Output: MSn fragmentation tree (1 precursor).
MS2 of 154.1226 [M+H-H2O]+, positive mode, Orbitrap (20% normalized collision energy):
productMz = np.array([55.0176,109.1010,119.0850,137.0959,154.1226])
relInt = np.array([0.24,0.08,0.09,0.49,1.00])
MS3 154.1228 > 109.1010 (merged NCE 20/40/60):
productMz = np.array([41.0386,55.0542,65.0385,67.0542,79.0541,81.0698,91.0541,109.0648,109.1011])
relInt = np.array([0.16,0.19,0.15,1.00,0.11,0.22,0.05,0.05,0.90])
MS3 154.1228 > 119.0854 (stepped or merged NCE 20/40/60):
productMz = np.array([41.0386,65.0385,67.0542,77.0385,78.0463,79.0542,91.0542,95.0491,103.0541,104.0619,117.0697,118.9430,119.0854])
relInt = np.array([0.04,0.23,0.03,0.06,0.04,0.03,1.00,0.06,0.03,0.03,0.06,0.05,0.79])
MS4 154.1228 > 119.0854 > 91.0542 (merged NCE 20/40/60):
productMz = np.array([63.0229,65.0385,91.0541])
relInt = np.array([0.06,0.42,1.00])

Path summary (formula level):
C9H16NO+ -(CH3NO)-> C8H13+
C9H16NO+ -(H5NO)-> C9H11+ -(C2H4)-> C7H7+
Q: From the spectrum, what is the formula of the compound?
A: C9H17NO2
Q: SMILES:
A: NCC1(CC(=O)O)CCCCC1
Q: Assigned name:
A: gabapentin
